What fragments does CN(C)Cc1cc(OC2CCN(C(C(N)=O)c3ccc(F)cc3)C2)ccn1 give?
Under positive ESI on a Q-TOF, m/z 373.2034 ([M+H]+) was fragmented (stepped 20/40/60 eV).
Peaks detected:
tall [30-100%]: [124.056 [C7H7FN+] / 153.103 / 221.109 [C12H14FN2O+]]
medium [5-30%]: [97.045 [C6H6F+] / 152.051 [C8H7FNO+] / 176.088 [C11H11FN+] / 373.204 [C20H26FN4O2+]]
short [0-5%]: [70.065 [C4H8N+] / 96.044 [C5H6NO+] / 109.045 [C7H6F+] / 149.077 [C10H10F+]]
